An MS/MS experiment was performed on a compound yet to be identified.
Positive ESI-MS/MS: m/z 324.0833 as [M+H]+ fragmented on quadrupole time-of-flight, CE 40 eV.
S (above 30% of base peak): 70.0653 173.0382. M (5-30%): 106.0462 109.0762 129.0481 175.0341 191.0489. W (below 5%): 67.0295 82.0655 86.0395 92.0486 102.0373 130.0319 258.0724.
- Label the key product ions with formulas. 173.0382 C6H9N2O2S+; 129.0481 C5H9N2S+; 109.0762 C6H9N2+; 106.0462 C4H6F2N+; 70.0653 C4H8N+
- Annotate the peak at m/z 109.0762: C6H9N2+
- The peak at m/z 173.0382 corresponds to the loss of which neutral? C5H7F2NO2
- Characteristic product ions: 70.0653 = pyrrolinium (proline/pyrrolidine immonium)
- Which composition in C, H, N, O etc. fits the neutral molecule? C11H15F2N3O4S
- Determine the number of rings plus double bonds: 5
- Structural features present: carboxylic acid, sulfonamide, pyrrolidine, imidazole
- Compound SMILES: CC(C)c1nc(S(=O)(=O)N2CC(F)(F)CC2C(=O)O)c[nH]1
